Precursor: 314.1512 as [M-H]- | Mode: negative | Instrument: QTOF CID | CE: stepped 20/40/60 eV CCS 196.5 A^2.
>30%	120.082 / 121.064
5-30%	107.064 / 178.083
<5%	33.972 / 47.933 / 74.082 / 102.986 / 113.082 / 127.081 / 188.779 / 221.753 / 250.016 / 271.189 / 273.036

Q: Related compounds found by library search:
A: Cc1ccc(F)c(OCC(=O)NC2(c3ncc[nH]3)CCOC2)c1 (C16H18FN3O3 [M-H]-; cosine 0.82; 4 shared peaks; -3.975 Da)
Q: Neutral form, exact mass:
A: 315.1583
Q: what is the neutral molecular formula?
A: C17H21N3O3
Q: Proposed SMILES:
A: Cc1ccc(OCC(=O)NC2(c3ncc[nH]3)CCOC2)cc1C
